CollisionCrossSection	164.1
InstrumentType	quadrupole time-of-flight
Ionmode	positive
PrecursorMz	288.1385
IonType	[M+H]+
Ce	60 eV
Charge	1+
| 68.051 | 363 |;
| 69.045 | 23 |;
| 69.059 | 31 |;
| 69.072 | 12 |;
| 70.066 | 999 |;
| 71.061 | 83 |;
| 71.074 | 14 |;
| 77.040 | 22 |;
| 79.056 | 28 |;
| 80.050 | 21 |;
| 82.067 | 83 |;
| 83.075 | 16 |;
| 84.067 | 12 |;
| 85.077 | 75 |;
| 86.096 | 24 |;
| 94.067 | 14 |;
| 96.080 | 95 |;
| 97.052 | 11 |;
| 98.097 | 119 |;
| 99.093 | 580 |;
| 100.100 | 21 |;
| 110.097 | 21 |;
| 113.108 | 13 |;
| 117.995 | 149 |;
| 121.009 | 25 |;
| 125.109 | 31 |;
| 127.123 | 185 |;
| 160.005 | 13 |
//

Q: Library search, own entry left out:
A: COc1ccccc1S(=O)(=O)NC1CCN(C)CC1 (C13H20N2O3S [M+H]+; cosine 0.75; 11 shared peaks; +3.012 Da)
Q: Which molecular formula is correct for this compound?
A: C12H21N3O3S
Q: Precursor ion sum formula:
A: C12H22N3O3S+
Q: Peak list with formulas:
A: 99.093 C5H11N2+; 70.066 C4H8N+; 68.051 C4H6N+
Q: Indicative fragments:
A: 70.066 = pyrrolinium (proline/pyrrolidine immonium)
Q: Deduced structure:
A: CCCN(C1CCNC1)S(=O)(=O)c1c(C)noc1C
Q: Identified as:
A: 3,5-dimethyl-N-propyl-N-(pyrrolidin-3-yl)-1,2-oxazole-4-sulfonamide
